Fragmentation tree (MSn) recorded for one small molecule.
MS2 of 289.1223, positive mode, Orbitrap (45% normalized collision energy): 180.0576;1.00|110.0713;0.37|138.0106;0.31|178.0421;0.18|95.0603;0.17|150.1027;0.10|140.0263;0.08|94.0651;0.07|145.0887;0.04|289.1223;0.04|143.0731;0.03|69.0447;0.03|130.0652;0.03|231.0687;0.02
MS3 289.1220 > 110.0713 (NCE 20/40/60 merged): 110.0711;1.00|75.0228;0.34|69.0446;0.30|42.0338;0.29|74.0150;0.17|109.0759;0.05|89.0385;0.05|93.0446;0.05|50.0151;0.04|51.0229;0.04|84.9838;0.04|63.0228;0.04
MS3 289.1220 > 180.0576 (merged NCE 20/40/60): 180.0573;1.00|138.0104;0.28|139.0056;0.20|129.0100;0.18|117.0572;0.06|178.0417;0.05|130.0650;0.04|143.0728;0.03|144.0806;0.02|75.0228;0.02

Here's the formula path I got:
C15H18ClN4+ -(C10H10ClN)-> C5H8N3+
C15H18ClN4+ -(C5H7N3)-> C10H11ClN+
Q: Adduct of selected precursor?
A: [M+H]+
Q: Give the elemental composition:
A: C15H17ClN4
Q: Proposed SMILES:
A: Cc1nccc(NC2CCN(c3ccc(Cl)cc3)C2)n1
